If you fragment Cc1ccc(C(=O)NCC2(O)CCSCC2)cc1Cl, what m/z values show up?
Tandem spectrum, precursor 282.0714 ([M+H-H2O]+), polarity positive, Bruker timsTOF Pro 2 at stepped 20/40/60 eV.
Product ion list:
intense | 125.0158 [C7H6Cl+] 153.0107 [C8H6ClO+]
moderate | 77.0388 [C6H5+] 79.0549 [C6H7+] 89.0387 [C7H5+] 113.0427 [C6H9S+] 282.0723 [C14H17ClNOS+]
faint | 98.9999
